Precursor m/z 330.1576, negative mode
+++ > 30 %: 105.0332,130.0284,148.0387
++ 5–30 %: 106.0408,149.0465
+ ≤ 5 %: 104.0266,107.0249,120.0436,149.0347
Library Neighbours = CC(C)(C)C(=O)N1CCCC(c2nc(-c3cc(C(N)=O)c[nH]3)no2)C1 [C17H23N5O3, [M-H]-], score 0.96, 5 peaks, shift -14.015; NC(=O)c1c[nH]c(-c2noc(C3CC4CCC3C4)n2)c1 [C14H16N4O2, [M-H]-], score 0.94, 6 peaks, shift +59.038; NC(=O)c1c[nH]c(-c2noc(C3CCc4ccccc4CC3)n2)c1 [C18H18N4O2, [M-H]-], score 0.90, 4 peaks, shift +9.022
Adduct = [M-H]-
Formula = C16H21N5O3
Groups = amide; piperidine
Smiles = CC(C)C(=O)N1CCC(c2nc(-c3cc(C(N)=O)c[nH]3)no2)CC1
Instrument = Bruker timsTOF Pro 2
Collision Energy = 60 eV
Ccs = 259.1
